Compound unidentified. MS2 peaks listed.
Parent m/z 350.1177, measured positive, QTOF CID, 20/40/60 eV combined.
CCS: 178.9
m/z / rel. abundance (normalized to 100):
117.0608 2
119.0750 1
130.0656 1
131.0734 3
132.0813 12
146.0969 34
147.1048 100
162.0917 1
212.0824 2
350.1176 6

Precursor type [M+H]+; M(neutral) = 350.1177 - 1.0073 = 349.1104 Da.
87 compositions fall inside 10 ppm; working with C16H19N3O4S (+2.3 ppm; RDBE 9).
Here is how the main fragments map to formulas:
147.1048 C10H13N+, loss of C6H7N2O4S
146.0969 C10H12N+, loss of C6H8N2O4S
132.0813 C9H10N+, loss of C7H10N2O4S
131.0734 C9H9N+, loss of C7H11N2O4S
In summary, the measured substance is CCOC(=O)c1cn[nH]c1S(=O)(=O)N1CCCc2cc(C)ccc21, of composition C16H19N3O4S.
Remember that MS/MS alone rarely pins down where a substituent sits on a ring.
